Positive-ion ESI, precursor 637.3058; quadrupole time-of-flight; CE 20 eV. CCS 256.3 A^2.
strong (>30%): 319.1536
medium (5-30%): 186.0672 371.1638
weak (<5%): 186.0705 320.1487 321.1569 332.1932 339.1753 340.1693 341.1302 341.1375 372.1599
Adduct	[2M+H]+
Neutral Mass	318.1481
Formula	C19H18N4O
Rdbe	13
Smiles	Cc1nnc(-c2ccc(C(=O)NC3(c4ccccc4)CC3)cc2)[nH]1
